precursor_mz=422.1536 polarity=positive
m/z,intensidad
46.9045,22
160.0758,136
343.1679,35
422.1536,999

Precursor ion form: [M+H]+. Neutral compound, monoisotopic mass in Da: 421.1460. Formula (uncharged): C23H23N3O3S. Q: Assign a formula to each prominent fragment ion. 343.1679 C22H21N3O+; 160.0758 C10H10NO+. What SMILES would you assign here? C1CCc2cc(C(=O)Nc3ccc(Cc4ccncc4)cc3)ccc2N1S(C)(=O)=O. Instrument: Orbitrap ID-X. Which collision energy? NCE 15.
